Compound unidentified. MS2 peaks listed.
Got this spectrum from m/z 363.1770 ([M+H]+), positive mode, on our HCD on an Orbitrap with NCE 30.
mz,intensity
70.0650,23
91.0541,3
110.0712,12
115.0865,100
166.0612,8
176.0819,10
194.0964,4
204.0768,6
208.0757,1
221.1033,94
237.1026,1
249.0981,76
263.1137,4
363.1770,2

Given [M+H]+, one obtains M = 363.1770 - 1.0073 = 362.1697 Da.
A 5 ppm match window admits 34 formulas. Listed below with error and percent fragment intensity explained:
C16H30N2O3S2 -0.2 ppm, 87%
C10H23N10O3P +1.4 ppm, 98%
C16H22N6O4 -1.5 ppm, 99%
C15H25F2N4O2P +3.9 ppm, 73%
The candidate C16H22N6O4 wins on explained fragment intensity; error -1.5 ppm, RDBE 9.
My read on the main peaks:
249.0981 C11H13N4O3+, loss of C5H10N2O
221.1033 C10H13N4O2+, loss of C6H10N2O2
115.0865 C5H11N2O+, loss of C11H12N4O3
110.0712 C5H8N3+, loss of C11H15N3O4; histidine immonium
70.0650 C4H8N+, loss of C12H15N5O4; pyrrolinium (proline/pyrrolidine immonium)
Substructure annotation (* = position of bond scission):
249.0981 *C(=O)C(Cc1cnc[nH]1)NC(=O)C1CCC(=O)N1
221.1033 *C(Cc1cnc[nH]1)NC(=O)C1CCC(=O)N1
115.0865 *N1CCCC1C(N)=O
110.0712 *NC(*)Cc1cnc[nH]1
What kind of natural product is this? Amino acids and Peptides > Small peptides > Tripeptides
Output: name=protirelin; formula=C16H22N6O4; smiles=NC(=O)C1CCCN1C(=O)C(Cc1cnc[nH]1)NC(=O)C1CCC(=O)N1
